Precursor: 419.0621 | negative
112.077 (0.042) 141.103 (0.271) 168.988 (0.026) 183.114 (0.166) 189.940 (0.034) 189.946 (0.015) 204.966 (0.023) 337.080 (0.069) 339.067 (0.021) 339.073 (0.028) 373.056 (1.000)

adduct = [M+HCOO]-
neutral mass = 374.0623
formula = C16H20Cl2N2O2S
fragments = 373.056 C16H19Cl2N2O2S-, 337.080 C16H18ClN2O2S-, 183.114 C9H15N2O2-, 141.103 C7H13N2O-, 112.077 C6H10NO-
smiles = O=C(CSCc1ccc(Cl)cc1Cl)NC1CCN(C(C)=O)CC1
instrument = Bruker timsTOF Pro 2
collision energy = stepped 20/40/60 eV
ccs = 196.4
